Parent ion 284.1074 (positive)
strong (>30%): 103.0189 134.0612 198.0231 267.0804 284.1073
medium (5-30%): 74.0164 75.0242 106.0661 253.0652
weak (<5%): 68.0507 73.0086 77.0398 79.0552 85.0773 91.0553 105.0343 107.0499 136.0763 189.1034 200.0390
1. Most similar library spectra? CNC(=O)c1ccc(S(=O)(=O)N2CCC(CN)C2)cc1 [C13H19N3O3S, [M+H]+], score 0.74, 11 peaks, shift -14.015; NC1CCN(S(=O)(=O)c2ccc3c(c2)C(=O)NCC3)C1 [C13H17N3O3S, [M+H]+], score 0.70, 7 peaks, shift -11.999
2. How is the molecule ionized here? [M+H]+
3. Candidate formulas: C7H12F3N7O2 (-1.2 ppm), C12H17N3O3S (+3.7 ppm), C9H15F2N3O5 (+7.6 ppm), C9H13N7O4 (-9.8 ppm); 31 CHNOPSFCl formulas within 10 ppm
4. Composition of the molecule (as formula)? C12H17N3O3S
5. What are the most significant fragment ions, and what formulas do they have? 267.0804 C12H15N2O3S+; 253.0652 C11H13N2O3S+; 198.0231 C8H8NO3S+; 134.0612 C8H8NO+; 106.0661 C7H8N+; 103.0189 C7H3O+; 75.0242 C6H3+; 74.0164 C6H2+
6. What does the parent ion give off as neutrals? H3N (ammonia) to 267.0804; CH5N (methylamine) to 253.0652
7. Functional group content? amide, primary amine, sulfonamide, benzene ring, pyrrolidine
8. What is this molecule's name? 4-[(3-aminopyrrolidin-1-yl)sulfonyl]-N-methylbenzamide
9. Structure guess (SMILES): C1(N)CCN(S(=O)(=O)c2ccc(C(=O)NC)cc2)C1
10. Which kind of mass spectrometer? Bruker timsTOF Pro 2
11. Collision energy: stepped 20/40/60 eV
12. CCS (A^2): 173.1
